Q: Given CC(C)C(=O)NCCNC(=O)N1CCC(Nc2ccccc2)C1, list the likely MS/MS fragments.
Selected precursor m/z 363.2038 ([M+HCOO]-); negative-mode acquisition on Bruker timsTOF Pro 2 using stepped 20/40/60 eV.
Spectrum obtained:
92.0506 : 2, 155.0822 : 60, 159.0924 : 10, 161.1079 : 12, 317.1979 : 100
Ion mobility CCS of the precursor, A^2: 191.6
